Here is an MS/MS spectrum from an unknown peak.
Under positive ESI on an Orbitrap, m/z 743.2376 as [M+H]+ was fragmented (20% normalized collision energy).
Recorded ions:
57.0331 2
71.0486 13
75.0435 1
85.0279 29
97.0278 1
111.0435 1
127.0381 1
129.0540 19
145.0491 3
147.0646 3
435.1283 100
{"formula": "C33H42O19", "class": "Flavonoid glycosides", "smiles": "CC1OC(OCC2OC(Oc3c(-c4ccc(OCCO)c(OCCO)c4)oc4cc(OCCO)cc(O)c4c3=O)C(O)C(O)C2O)C(O)C(O)C1O", "name": "Troxerutin"}
